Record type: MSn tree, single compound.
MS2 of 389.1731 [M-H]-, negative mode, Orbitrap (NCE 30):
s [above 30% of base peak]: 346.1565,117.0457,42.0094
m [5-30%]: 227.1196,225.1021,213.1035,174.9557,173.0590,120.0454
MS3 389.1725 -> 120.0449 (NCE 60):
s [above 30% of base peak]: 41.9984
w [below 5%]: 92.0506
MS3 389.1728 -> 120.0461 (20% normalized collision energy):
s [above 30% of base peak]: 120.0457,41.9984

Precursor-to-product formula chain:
C21H21N6O2- -(C14H15N5O)-> C7H6NO-
C21H21N6O2- -(C14H15N5O)-> C7H6NO-
Formula	C21H22N6O2
Smiles	O=C(NCc1nnnn1-c1ccccc1)C1CCCCN1C(=O)c1ccccc1
